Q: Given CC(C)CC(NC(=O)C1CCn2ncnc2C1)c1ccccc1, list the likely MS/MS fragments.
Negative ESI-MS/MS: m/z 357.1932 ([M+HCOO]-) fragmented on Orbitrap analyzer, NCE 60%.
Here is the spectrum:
148.052 <72> [C7H6N3O-]  122.073 <279> [C6H8N3-]  120.057 <97> [C6H6N3-]  107.049 <32> [C5H5N3-]  81.033 <261> [C3H3N3-]
44.998 <999>
